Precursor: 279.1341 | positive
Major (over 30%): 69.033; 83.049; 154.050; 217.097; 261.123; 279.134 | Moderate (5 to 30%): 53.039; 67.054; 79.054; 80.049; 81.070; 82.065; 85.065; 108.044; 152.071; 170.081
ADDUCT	[M+H]+
FORMULA	C14H18N2O4
FRAGMENTS	261.123 C14H17N2O3+, 217.097 C12H13N2O2+, 154.050 C7H8NO3+, 85.065 C5H9O+, 83.049 C5H7O+, 82.065 C5H8N+, 81.070 C6H9+, 69.033 C4H5O+
RDBE	7
GROUPS	carboxylic acid, amide, piperidine
SMILES	O=C(O)CC1CCN(C(=O)c2cc(C3CC3)on2)CC1
INSTRUMENT	Orbitrap ID-X, MSn scans merged into one pseudo-MS2
COLLISION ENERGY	NCE 15/20/40/60 merged
